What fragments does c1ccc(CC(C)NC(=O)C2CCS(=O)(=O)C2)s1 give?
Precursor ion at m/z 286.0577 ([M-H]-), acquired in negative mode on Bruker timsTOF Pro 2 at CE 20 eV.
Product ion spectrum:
data = [(63.9635,89,"O2S-"),(64.9709,82,"HO2S-"),(90.9866,642,"C2H3O2S-"),(97.0118,105,"C5H5S-"),(162.0227,38,"C5H8NO3S-"),(220.0787,67,"C12H14NOS-"),(222.0958,288,"C12H16NOS-"),(238.0365,110),(286.0578,1000,"C12H16NO3S2-")]
CCS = 165.6
